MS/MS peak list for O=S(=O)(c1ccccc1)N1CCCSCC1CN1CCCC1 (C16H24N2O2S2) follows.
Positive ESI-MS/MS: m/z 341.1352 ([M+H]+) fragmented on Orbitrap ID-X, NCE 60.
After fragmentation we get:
**+++ [>30%]** 84.0803 [C5H10N+]	110.0960 [C7H12N+]	171.0018
**++ [5-30%]** 58.0648 [C3H8N+]	61.0103 [C2H5S+]	68.0490 [C4H6N+]	69.0569 [C4H7N+]	70.0647 [C4H8N+]	77.0381 [C6H5+]	82.0647 [C5H8N+]	87.0259 [C4H7S+]	95.0487	96.0803 [C6H10N+]	100.0211 [C4H6NS+]	102.0368 [C4H8NS+]	105.0443	128.0522 [C6H10NS+]	129.0602 [C6H11NS+]	141.0001 [C6H5O2S+]	214.0443
